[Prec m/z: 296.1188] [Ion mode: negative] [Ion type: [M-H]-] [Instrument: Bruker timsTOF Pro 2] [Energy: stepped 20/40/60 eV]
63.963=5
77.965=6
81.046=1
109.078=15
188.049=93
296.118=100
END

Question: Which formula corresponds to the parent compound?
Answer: C12H19N5O2S
Question: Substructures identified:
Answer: sulfonamide, pyrazole
Question: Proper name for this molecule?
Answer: 1,3,5-trimethyl-N-[1-(1-methyl-1H-pyrazol-4-yl)ethyl]-1H-pyrazole-4-sulfonamide
Question: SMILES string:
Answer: S(=O)(=O)(NC(C)c1cnn(C)c1)c1c(C)nn(C)c1C
